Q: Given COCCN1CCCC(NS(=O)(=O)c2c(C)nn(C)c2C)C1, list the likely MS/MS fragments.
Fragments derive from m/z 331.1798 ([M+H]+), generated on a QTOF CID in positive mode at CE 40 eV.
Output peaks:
mz: 142.1236, height: 999
mz: 84.0812, height: 310
mz: 110.0973, height: 293
mz: 173.0385, height: 219
mz: 114.0921, height: 124
mz: 82.0654, height: 100
mz: 88.0764, height: 91
mz: 221.0955, height: 63
Collision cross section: 174.5
